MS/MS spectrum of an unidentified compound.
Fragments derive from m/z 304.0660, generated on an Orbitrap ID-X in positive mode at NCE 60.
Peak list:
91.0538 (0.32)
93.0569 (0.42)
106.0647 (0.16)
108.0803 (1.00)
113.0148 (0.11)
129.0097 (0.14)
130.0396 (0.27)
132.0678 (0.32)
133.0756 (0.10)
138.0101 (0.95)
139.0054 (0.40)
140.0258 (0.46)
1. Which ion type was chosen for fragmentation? [M+H]+
2. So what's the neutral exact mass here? 303.0597
3. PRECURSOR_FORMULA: C15H15ClN3S+
4. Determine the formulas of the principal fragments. 140.0258 C7H7ClN+, 138.0101 C7H5ClN+, 113.0148 C6H6Cl+, 108.0803 C7H10N+, 106.0647 C7H8N+, 93.0569 C6H7N+, 91.0538 C7H7+
5. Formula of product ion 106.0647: C7H8N+
6. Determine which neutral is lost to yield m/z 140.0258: C8H8N2S
7. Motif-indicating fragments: 91.0538 = benzyl/tropylium
8. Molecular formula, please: C15H14ClN3S
9. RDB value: 10
10. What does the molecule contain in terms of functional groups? aniline nitrogen; benzene ring; aryl chloride
11. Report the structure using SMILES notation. Cc1ccc(NC(=S)NN=Cc2ccccc2Cl)cc1
